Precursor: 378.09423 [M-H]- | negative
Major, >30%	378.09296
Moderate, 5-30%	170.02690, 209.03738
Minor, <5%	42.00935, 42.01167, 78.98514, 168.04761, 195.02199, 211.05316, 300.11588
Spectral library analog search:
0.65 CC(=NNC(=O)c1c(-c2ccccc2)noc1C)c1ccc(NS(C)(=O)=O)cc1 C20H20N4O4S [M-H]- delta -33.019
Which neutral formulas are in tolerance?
C17H21N3O3S2 (-2.4 ppm), C15H20F3N3OS2 (+4.0 ppm), C10H27ClN5O2PS2 (-4.6 ppm); 67 CHNOPSFCl formulas within 5 ppm
Write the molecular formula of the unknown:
C17H21N3O3S2
Proposed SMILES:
CCCc1cc(C(=O)NN=C(C)c2ccc(NS(C)(=O)=O)cc2)cs1
Name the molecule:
N-(4-{N-[(5-propyl-3-thienyl)carbonyl]ethanehydrazonoyl}phenyl)methanesulfonamide
Instrument:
Orbitrap ID-X
CE:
20% (normalized)
